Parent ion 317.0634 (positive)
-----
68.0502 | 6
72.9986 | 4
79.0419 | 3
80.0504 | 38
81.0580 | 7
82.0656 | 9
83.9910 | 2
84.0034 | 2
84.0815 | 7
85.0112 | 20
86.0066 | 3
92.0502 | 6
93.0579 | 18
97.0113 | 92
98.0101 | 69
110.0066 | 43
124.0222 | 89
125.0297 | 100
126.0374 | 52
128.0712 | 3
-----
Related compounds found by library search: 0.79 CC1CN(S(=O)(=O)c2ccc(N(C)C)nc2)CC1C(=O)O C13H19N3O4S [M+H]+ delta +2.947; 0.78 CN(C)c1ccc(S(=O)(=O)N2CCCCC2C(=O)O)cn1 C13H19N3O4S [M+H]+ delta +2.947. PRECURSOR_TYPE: [M+H]+. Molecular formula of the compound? C12H16N2O4S2. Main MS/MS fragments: 126.0374 C6H8NS+; 125.0297 C6H7NS+; 124.0222 C6H6NS+; 110.0066 C5H4NS+; 80.0504 C5H6N+. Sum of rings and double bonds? 6. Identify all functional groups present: carboxylic acid; sulfonamide; piperidine; thiazole. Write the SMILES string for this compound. O=C(O)C1CCCN(S(=O)(=O)c2cnc(C3CC3)s2)C1. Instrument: Bruker timsTOF Pro 2. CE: 60 eV. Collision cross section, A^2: 166.9.
